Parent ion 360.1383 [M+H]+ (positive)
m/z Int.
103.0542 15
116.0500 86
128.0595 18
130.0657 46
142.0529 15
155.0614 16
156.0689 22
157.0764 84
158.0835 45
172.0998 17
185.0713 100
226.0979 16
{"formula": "C18H21N3O3S", "precursor_ion": "C18H22N3O3S+", "fragments": "185.0713 C11H9N2O+; 157.0764 C10H9N2+; 130.0657 C9H8N+", "smiles": "C=CCN(C(=O)c1ccc(-n2nccc2C)cc1)C1CCS(=O)(=O)C1", "name": "N-(1,1-dioxo-1lambda6-thiolan-3-yl)-4-(5-methyl-1H-pyrazol-1-yl)-N-(prop-2-en-1-yl)benzamide", "instrument": "Bruker timsTOF Pro 2", "collision_energy": "60 eV", "ccs": "180.2"}
